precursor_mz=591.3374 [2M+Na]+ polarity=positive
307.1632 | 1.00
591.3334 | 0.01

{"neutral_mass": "284.1736", "formula": "C14H24N2O4", "instrument": "Bruker timsTOF Pro 2", "collision_energy": "20 eV", "ccs": "234.5"}
